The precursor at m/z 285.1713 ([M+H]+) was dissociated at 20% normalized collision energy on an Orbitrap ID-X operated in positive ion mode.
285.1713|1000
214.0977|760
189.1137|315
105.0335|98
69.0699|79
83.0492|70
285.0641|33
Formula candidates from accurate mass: C16H20N4O (+1.1 ppm), C16H28S2 (+2.7 ppm), C13H21FN4O2 (-2.9 ppm); 7 CHNOPSFCl formulas within 5 ppm
Determine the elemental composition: C16H20N4O
Looking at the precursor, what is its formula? C16H21N4O+
Exercise: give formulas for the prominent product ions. 214.0977 C12H12N3O+, 83.0492 C5H7O+
Canonical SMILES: CC(NC(=O)N1CCCC1)c1ccc(-n2ccnc2)cc1
